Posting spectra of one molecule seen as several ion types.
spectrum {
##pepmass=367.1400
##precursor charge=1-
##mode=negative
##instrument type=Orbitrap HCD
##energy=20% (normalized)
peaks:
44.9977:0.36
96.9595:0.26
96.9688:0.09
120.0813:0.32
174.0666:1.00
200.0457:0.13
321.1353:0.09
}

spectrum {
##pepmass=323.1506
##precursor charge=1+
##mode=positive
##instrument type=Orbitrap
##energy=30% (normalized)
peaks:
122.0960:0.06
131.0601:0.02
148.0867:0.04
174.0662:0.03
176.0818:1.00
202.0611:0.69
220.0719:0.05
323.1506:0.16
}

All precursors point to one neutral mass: 322.1418 from 367.1400 as [M+HCOO]-; 322.1433 from 323.1506 as [M+H]+.
1. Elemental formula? C18H18N4O2
2. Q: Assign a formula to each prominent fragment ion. from the [M+HCOO]- precursor, 321.1353 C18H17N4O2-, 200.0457 C10H6N3O2-, 174.0666 C9H8N3O-, 120.0813 C8H10N-
3. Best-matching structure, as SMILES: Cc1cccc(NC(=O)Nc2c(C)nc3ccccn3c2=O)c1C
